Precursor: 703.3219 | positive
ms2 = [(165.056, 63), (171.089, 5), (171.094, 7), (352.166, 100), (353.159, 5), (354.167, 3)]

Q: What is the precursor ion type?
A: [2M+H]+
Q: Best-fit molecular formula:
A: C20H21N3O3
Q: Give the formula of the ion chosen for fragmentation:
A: C40H43N6O6+
Q: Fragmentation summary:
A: 352.166 C20H22N3O3+; 171.094 C11H11N2+; 165.056 C9H9O3+
Q: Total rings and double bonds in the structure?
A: 12
Q: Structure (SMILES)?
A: COc1ccc(OC)c(C(=O)N2CCCC2c2nc3ccccc3[nH]2)c1
Q: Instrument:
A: Bruker timsTOF Pro 2
Q: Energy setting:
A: 20/40/60 eV combined
Q: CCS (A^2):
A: 261.9
